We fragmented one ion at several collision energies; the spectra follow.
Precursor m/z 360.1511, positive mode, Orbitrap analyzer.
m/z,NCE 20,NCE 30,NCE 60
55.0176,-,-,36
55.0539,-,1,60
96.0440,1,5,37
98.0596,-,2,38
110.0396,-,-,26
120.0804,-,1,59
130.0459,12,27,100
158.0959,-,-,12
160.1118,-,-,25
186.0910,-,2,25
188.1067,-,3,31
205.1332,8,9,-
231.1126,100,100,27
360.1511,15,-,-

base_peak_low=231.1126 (C13H15N2O2+); base_peak_high=130.0459 (C6H6F2N+)
adduct	[M+H]+
fragments	231.1126 C13H15N2O2+; 188.1067 C12H14NO+; 186.0910 C12H12NO+; 160.1118 C11H14N+; 158.0959 C11H12N+; 130.0459 C6H6F2N+; 120.0804 C8H10N+; 110.0396 C6H5FN+
formula	C19H19F2N3O2
smiles	N(CC1CC(=O)N(c2ccc(C)cc2)C1)C(=O)Nc1c(F)cccc1F
